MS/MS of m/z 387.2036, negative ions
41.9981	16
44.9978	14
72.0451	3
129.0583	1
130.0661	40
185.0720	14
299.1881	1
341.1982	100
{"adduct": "[M+HCOO]-", "formula": "C19H26N4O2", "fragments": "341.1982 C19H25N4O2-; 185.0720 C11H9N2O-; 130.0661 C9H8N-; 41.9981 CNO-", "diagnostic_ions": "41.9981 = cyanate", "smiles": "c1ccc2[nH]ccc2c1CCNC(=O)N1CCC(N(C)C(C)=O)CC1", "instrument": "Orbitrap ID-X, MSn scans merged into one pseudo-MS2", "collision_energy": "merged NCE 15/20/40/60"}
